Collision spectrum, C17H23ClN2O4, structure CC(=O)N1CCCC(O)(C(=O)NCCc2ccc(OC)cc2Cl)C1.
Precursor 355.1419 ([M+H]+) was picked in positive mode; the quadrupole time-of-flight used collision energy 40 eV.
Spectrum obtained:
m/z             norm. int. [%]  Ion
169.043         100             C9H10ClO+
84.081          92              C5H10N+
100.077         45              C5H10NO+
110.061         22              C6H8NO+
313.132         16              C15H22ClN2O3+
126.092         14              C7H12NO+
186.069         9               C9H13ClNO+
134.074         6
142.087         6               C7H12NO2+
152.072         5               C8H10NO2+
133.066         4               C9H9O+
103.055         3               C8H7+
295.120         3
284.104         3
Ion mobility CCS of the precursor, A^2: 176.6
